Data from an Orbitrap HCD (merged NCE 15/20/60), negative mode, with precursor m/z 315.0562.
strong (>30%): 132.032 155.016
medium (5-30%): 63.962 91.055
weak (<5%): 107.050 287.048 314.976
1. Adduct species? [M-H]-
2. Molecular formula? C14H12N4O3S
3. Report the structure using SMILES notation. Cc1ccc(S(=O)(=O)Nn2nnc3ccccc3c2=O)cc1
